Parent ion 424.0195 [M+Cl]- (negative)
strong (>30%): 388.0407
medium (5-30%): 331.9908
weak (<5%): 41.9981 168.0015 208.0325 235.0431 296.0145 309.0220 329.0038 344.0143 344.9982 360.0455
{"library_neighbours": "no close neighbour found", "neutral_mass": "389.0498", "candidate_formulas": "C19H14Cl2FN3O (+0.8 ppm), C20H11F4NOS (+0.9 ppm), C15H15ClF2N3O3P (-1.7 ppm), C12H18F2NO7PS (-2.2 ppm), C13H8F5N7S (+4.9 ppm); 99 CHNOPSFCl formulas within 5 ppm", "formula": "C19H14Cl2FN3O", "rdbe": "13", "class": "Alkaloids and derivatives / Harmala alkaloids", "groups": "lactam, secondary amine, benzene ring, indole, aryl fluoride, aryl chloride", "name": "Cipargamin", "smiles": "CC1Cc2c([nH]c3cc(Cl)c(F)cc23)C2(N1)C(=O)Nc1ccc(Cl)cc12", "instrument": "Orbitrap ID-X", "collision_energy": "stepped or merged NCE 15/20/60"}
